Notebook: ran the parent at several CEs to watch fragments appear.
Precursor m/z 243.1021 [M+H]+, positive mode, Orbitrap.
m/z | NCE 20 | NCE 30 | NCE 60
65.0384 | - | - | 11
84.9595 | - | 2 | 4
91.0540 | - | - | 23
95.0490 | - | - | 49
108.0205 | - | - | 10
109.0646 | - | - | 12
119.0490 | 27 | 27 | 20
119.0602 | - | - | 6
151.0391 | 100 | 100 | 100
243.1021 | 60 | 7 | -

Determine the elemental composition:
C15H14O3
Any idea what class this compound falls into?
Benzene and substituted derivatives / Benzophenones
Structural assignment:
COc1ccc(C(=O)c2ccc(C)cc2)c(O)c1
Proposed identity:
Mexenone
